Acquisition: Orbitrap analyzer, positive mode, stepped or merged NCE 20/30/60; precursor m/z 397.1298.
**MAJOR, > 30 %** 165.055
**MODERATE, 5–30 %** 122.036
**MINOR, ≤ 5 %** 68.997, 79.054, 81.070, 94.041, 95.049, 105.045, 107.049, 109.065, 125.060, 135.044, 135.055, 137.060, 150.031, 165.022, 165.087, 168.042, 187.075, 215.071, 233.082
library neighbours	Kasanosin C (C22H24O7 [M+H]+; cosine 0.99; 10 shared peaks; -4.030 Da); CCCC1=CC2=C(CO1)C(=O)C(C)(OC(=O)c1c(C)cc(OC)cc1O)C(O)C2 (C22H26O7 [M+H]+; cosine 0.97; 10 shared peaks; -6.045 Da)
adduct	[M+H]+
candidate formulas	C14H26FN4O2PS2 (+1.6 ppm), C12H24ClF3N4O3S (+3.9 ppm), C22H20O7 (+4.1 ppm); 83 CHNOPSFCl formulas within 5 ppm
formula	C22H20O7
fragments	165.055 C9H9O3+, 150.031 C8H6O3+, 122.036 C7H6O2+
np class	Polyketides > Chromanes > Azaphilones
groups	ester; ketone; phenol; methoxy; benzene ring
smiles	CC=CC1=CC2=CC(=O)C(C)(OC(=O)c3c(C)cc(O)cc3OC)C(=O)C2=CO1
name	[7-methyl-6,8-dioxo-3-[(E)-prop-1-enyl]isochromen-7-yl] 4-hydroxy-2-methoxy-6-methylbenzoate
main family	Trichocomaceae
